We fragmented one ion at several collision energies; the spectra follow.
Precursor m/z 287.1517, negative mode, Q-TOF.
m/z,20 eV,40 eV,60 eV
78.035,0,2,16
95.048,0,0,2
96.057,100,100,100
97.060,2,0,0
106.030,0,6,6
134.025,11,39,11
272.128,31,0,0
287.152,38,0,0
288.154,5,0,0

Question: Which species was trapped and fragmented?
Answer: [M-H]-
Question: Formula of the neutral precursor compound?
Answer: C15H20N4O2
Question: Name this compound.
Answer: 3-(3,5-dimethyl-1H-1,2,4-triazol-1-yl)-N-(4-methoxyphenyl)-2-methylpropanamide
Question: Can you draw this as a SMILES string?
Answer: COc1ccc(NC(=O)C(C)Cn2nc(C)nc2C)cc1
